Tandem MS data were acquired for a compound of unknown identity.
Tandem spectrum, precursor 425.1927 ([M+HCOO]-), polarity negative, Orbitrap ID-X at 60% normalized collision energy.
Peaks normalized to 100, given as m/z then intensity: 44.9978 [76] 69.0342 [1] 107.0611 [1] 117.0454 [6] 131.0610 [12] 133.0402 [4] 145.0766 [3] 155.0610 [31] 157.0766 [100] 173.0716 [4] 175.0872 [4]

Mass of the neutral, [M+HCOO]- basis: 425.1927 - 44.9982 = 380.1945 Da
31 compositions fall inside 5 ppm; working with C20H24N6O2 (-4.1 ppm; RDBE 12).
Peak-by-peak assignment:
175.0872 C10H11N2O-, loss of C11H14N4O3
173.0716 C10H9N2O-, loss of C11H16N4O3
157.0766 C10H9N2-, loss of C11H16N4O4
155.0610 C10H7N2-, loss of C11H18N4O4
145.0766 C9H9N2-, loss of C12H16N4O4
133.0402 C7H5N2O-, loss of C14H20N4O3
131.0610 C8H7N2-, loss of C13H18N4O4
117.0454 C7H5N2-, loss of C14H20N4O4
Cleavage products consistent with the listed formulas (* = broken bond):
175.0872 *Nc1ccccc1N1CCCC1=O
173.0716 *Nc1ccccc1N1CCCC1=O
133.0402 *NC(=O)Nc1ccccc1*
Final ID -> N(C(=O)Nc1ccccc1N1CCCC1=O)C1CCCN(c2ncccn2)C1 | C20H24N6O2
